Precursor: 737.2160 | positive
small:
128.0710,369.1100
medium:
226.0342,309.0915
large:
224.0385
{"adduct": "[2M+H]+", "formula": "C16H20N2O6S", "fragments": "224.0385 C10H10NO3S+, 128.0710 C6H10NO2+", "smiles": "COC(=O)C1CC(O)CN1C(=O)c1cccc(N2CCCS2(=O)=O)c1", "instrument": "Bruker timsTOF Pro 2", "collision_energy": "60 eV", "ccs": "251.2"}
